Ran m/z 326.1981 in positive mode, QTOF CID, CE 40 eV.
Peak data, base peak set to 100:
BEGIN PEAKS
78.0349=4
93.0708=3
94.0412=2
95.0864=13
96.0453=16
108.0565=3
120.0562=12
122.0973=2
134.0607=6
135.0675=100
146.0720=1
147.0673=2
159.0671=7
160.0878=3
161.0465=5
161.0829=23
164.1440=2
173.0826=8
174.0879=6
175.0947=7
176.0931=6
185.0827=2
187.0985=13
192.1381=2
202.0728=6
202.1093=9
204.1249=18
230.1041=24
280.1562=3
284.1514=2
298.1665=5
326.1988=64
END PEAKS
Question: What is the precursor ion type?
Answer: [M+H]+
Question: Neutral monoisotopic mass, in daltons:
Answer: 325.1903
Question: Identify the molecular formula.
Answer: C18H23N5O
Question: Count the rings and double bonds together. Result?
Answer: 10
Question: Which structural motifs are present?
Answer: amide, aniline nitrogen, pyrrolidine, imidazole
Question: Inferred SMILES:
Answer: O=C(C(C1CC1)C1CC1)N1CCC(Nc2ccc3nccn3n2)C1
